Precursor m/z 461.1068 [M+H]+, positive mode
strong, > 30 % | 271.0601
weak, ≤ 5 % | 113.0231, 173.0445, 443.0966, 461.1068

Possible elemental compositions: C17H25N4O5PS2 (-1.9 ppm), C22H20O11 (-2.3 ppm), C24H22F2O3S2 (+3.7 ppm), C14H21FN2O14 (+4.0 ppm), C12H20F3N8O4PS (-4.9 ppm); 201 CHNOPSFCl formulas within 5 ppm
What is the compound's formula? C22H20O11
What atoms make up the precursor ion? C22H21O11+
Assign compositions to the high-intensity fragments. 443.0966 C22H19O10+, 271.0601 C15H11O5+, 173.0445 C7H9O5+
Neutral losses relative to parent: H2O (water) to 443.0966
Ring/double-bond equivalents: 13
What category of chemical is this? Phenylpropanoids and polyketides > Flavonoids
Biosynthetic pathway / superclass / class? Shikimates and Phenylpropanoids; Flavonoids; Flavones
Any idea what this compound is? Baicalin methyl ester
Please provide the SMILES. COC(=O)C1OC(Oc2cc3oc(-c4ccccc4)cc(=O)c3c(O)c2O)C(O)C(O)C1O
Instrument: Orbitrap ID-X
Which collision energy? NCE 20
